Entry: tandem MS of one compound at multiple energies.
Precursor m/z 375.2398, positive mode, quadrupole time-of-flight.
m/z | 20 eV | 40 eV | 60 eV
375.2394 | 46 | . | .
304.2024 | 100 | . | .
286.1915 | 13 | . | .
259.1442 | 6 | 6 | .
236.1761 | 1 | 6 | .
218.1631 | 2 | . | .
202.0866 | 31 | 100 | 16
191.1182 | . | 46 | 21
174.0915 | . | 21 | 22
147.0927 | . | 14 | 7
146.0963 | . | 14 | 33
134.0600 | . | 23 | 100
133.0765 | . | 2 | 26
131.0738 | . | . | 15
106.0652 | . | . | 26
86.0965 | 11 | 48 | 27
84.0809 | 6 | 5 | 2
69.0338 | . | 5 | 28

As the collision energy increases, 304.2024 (C17H26N3O2+) gives way to 134.0600 (C8H8NO+) as the dominant ion.
State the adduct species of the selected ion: [M+NH4]+
State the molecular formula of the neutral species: C20H27N3O3
Which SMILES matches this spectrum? CC(=O)NCC1CCN(C(=O)c2ccccc2N(C)C(=O)C2CC2)CC1
